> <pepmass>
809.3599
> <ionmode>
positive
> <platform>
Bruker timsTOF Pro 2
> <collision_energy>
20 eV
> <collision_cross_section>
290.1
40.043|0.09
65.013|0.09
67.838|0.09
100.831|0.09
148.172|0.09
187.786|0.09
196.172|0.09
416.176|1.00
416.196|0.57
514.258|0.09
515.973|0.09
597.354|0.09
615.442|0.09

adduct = [2M+Na]+
formula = C18H27N5O3S
name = 3-cyclohexyl-3-({[1-(4-methanesulfonylphenyl)-1H-1,2,3,4-tetrazol-5-yl]methyl}amino)propan-1-ol
smiles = CS(=O)(=O)c1ccc(-n2nnnc2CNC(CCO)C2CCCCC2)cc1
